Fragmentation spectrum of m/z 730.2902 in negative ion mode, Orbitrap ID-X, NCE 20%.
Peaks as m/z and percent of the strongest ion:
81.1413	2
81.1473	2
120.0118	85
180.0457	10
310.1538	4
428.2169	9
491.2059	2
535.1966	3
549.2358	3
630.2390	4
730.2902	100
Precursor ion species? [M-H]-
Formula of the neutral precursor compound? C35H46FN5O9S
Deduced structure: CC(C)(C)OC(=O)NC1CCCCCC=CC2CC2(C(=O)NS(=O)(=O)C2CC2)NC(=O)C2CC(OC(=O)N3Cc4cccc(F)c4C3)CN2C1=O
Known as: Danoprevir
